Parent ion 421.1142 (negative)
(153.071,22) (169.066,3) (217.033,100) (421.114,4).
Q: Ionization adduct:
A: [M-H]-
Q: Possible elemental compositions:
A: C22H19FN4O2S (+0.5 ppm), C13H28ClN2O9P (-1.5 ppm), C23H20FN2O3P (+4.5 ppm), C12H25Cl2FN6O5 (-7.8 ppm); 233 CHNOPSFCl formulas within 10 ppm
Q: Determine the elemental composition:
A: C22H19FN4O2S
Q: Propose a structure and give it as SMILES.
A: Cc1c(NS(=O)(=O)c2cccc(-c3ccccc3)c2)nnn1Cc1cccc(F)c1
Q: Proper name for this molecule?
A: N-{1-[(3-fluorophenyl)methyl]-5-methyl-1H-1,2,3-triazol-4-yl}-[1,1'-biphenyl]-3-sulfonamide
Q: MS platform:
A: Bruker timsTOF Pro 2
Q: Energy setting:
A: stepped 20/40/60 eV
Q: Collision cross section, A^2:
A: 202.3
